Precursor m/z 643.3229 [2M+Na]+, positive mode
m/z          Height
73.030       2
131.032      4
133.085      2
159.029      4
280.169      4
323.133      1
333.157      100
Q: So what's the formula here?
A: C19H22N2O2
Q: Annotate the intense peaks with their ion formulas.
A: 333.157 C19H22N2NaO2+
Q: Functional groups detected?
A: amide; benzene ring; pyridine
Q: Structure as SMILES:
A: CCCC1c2ccccc2CCN1C(=O)c1c[nH]c(C)cc1=O
Q: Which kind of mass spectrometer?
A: Bruker timsTOF Pro 2
Q: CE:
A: 20/40/60 eV combined
